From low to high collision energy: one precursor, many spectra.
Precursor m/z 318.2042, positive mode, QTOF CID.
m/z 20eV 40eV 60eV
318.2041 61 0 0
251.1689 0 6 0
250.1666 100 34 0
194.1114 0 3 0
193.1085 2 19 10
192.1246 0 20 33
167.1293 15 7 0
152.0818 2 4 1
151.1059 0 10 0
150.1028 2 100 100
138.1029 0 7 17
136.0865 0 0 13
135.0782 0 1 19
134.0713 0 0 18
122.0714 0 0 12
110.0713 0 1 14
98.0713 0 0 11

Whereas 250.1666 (C12H20N5O+) is the most intense fragment under gentle conditions, 150.1028 (C8H12N3+) prevails under harsh ones.
1. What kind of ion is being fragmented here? [M+H]+
2. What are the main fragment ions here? 250.1666 C12H20N5O+, 193.1085 C9H13N4O+, 192.1246 C9H14N5+, 167.1293 C8H15N4+, 150.1028 C8H12N3+, 138.1029 C7H12N3+, 136.0865 C7H10N3+, 134.0713 C7H8N3+
3. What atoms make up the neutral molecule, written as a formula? C15H23N7O
4. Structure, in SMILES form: CC(Cn1ccnc1)NC(=O)N1CCCC(c2nncn2C)C1
